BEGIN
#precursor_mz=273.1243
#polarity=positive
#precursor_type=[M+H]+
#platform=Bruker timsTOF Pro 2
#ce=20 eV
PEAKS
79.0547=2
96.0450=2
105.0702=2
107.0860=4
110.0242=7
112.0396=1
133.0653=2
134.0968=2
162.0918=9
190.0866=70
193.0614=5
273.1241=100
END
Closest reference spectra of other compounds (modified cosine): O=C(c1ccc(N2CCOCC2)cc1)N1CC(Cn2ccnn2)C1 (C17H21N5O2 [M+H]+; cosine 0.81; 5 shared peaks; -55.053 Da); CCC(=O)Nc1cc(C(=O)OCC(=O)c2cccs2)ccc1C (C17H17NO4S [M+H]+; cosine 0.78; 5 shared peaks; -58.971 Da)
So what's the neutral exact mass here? 272.1161
Formulas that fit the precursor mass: C9H22Cl2N4O (-0.2 ppm), C15H16N2O3 (+3.4 ppm), C9H17N6O2P (+7.2 ppm), C11H22ClFO4 (-7.5 ppm), C8H13FN8O2 (+9.1 ppm); 28 CHNOPSFCl formulas within 10 ppm
Formula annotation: C15H16N2O3
Major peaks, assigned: 190.0866 C11H12NO2+; 162.0918 C10H12NO+; 110.0242 C5H4NO2+
What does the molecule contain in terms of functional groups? imide
Please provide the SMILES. Cc1cc(CN2C(=O)C3C4C=CC(CC4)C3C2=O)no1
So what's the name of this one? 4-[(5-methyl-1,2-oxazol-3-yl)methyl]-4-azatricyclo[5.2.2.0,2,6]undec-8-ene-3,5-dione
